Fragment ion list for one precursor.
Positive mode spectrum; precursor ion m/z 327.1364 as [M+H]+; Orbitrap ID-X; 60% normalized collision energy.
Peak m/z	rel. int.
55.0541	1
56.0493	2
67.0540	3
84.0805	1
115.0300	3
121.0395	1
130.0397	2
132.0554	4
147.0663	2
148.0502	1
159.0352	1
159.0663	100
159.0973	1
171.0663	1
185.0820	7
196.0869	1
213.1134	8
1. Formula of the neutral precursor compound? C16H15FN6O
2. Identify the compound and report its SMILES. Fc1cnc(OC2CCN(c3ncnc4ncccc34)CC2)nc1
3. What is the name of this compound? 5-fluoro-2-[(1-{pyrido[2,3-d]pyrimidin-4-yl}piperidin-4-yl)oxy]pyrimidine
